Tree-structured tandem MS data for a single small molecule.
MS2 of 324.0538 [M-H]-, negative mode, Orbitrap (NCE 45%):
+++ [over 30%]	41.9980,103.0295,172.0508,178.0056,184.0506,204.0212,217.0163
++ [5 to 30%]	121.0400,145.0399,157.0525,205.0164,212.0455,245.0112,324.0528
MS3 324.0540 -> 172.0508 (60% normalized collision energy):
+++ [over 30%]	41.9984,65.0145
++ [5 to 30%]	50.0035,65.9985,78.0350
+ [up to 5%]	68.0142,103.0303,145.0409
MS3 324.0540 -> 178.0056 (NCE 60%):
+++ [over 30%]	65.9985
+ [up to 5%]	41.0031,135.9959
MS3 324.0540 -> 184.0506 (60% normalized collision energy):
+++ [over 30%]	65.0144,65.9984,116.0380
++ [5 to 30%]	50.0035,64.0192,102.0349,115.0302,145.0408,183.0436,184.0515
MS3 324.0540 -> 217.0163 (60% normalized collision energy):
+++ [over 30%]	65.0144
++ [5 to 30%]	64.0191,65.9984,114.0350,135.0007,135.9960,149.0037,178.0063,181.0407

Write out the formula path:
C17H11ClN3O2- -(C7H5ClO)-> C10H6N3O-
C17H11ClN3O2- -(C6H5NO)-> C11H6ClN2O-
MolecularFormula:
C17H12ClN3O2
Name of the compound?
N'-{(E)-[5-(4-chlorophenyl)furan-2-yl]methylidene}pyridine-3-carbohydrazide
Tentative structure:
O=C(NN=Cc1ccc(-c2ccc(Cl)cc2)o1)c1cccnc1
